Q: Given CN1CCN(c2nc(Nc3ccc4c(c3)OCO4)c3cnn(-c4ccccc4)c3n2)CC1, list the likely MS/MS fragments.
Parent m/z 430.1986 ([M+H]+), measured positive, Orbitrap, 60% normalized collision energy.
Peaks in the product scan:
399.1560: 4 C22H19N6O2+
373.1402: 100 C20H17N6O2+
345.1454: 5 C19H17N6O+
343.1299: 6 C19H15N6O+
330.0986: 15 C18H12N5O2+
315.1352: 11 C18H15N6+
288.0769: 52
272.0935: 4 C16H10N5+
260.0817: 4
141.0445: 5
86.0710: 6
84.0806: 6 C5H10N+
